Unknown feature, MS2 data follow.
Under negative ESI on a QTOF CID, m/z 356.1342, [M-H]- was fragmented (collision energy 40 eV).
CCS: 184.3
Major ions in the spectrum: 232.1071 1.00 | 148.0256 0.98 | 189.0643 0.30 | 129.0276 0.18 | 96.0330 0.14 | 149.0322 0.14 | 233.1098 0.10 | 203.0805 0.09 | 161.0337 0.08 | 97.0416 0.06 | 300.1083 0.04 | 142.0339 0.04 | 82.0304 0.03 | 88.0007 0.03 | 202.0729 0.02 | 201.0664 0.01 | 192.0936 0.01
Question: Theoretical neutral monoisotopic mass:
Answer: 357.1413
Question: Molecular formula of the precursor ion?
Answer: C15H17F3N5O2-
Question: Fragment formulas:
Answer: 232.1071 C10H13F3N3-; 203.0805 C9H10F3N2-; 189.0643 C8H8F3N2-
Question: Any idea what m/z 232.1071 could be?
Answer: C10H13F3N3-
Question: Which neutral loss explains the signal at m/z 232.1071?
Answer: C5H4N2O2
Question: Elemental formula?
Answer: C15H18F3N5O2
Question: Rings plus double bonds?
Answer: 8
Question: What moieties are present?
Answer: urea, imidazole, trifluoromethyl
Question: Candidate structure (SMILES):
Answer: C(=O)(Nc1nocc1C)N(C)CC1CCc2nc(C(F)(F)F)cn2C1
